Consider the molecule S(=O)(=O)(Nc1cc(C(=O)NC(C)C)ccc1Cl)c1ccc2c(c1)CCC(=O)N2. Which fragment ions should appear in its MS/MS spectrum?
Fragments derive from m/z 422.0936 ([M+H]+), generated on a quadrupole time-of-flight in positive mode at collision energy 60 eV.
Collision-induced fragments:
strong (> 30 %): 118.066 [C8H8N+] / 146.061 [C9H8NO+] / 152.998 / 162.055 / 125.003 / 134.061 [C8H8NO+] / 194.027 [C9H8NO2S+] / 170.024 / 127.019 [C9H3O+]
medium (5–30 %): 90.035 [C6H4N+] / 91.055 [C7H7+] / 104.050 [C7H6N+] / 117.058 [C8H7N+] / 141.022 / 210.023 [C9H8NO3S+] / 105.053 / 135.057 / 134.048 / 166.032 [C8H8NOS+] / 145.053
Collision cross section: 206.6
